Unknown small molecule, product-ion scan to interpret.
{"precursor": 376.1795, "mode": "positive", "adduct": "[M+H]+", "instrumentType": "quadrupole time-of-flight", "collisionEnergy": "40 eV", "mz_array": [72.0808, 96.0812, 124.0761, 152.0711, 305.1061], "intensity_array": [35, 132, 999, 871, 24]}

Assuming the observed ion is [M+H]+, M is 376.1795 - 1.0073 = 375.1722 Da.
Mass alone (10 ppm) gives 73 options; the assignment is C20H26ClN3O2, error +2.3 ppm, RDBE 9.
How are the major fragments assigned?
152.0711 C8H10NO2+, loss of C12H17ClN2
124.0761 C7H10NO+, loss of C13H17ClN2O
96.0812 C6H10N+, loss of C14H17ClN2O2
72.0808 C4H10N+, loss of C16H17ClN2O2
Substructure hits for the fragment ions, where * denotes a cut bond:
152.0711 *C(=O)c1oc(C(C)C)nc1C
124.0761 *c1oc(C(C)C)nc1C
96.0812 *CC(*)N1CCCC1
72.0808 *N1CCCC1
Correct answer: CC(C)c1nc(C)c(C(=O)NCC(c2ccccc2Cl)N2CCCC2)o1 with formula C20H26ClN3O2
